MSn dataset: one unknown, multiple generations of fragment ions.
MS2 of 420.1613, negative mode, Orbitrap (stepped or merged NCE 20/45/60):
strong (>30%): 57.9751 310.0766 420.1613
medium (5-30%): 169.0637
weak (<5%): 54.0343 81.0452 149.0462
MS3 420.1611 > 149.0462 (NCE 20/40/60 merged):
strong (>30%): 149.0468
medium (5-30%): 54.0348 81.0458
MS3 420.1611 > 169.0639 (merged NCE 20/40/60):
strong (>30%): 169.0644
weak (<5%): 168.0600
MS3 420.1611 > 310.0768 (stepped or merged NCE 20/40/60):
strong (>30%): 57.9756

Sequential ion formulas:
C21H22N7OS- -(C6H10N2)-> C15H12N5OS-
{"adduct": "[M-H]-", "formula": "C21H23N7OS", "smiles": "Cc1cccc(-c2nc3sc(N4CCCCC4)nn3c2NC(=O)c2ccnn2C)c1"}
